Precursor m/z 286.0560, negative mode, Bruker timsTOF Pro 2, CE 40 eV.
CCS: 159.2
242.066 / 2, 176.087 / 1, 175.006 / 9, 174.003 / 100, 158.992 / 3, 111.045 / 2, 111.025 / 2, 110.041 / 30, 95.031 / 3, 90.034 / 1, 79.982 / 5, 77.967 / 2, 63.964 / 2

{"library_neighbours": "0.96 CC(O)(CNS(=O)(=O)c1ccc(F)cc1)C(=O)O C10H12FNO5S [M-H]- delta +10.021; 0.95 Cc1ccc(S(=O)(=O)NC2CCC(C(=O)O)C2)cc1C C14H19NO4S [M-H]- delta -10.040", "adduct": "[M-H]-", "neutral_mass": "287.0628", "formula": "C12H14FNO4S", "groups": "carboxylic acid, sulfonamide, benzene ring, aryl fluoride", "smiles": "Fc1ccc(S(=O)(=O)NC2CCC(C(=O)O)C2)cc1"}
